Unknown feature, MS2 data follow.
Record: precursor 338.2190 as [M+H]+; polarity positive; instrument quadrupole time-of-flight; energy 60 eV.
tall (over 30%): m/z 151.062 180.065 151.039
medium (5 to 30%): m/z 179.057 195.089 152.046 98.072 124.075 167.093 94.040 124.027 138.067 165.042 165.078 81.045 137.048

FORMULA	C16H27N5O3
SMILES	COc1ncnc(N(C)C)c1NC(=O)N1CCOC(C(C)(C)C)C1
NAME	2-tert-butyl-N-[4-(dimethylamino)-6-methoxypyrimidin-5-yl]morpholine-4-carboxamide
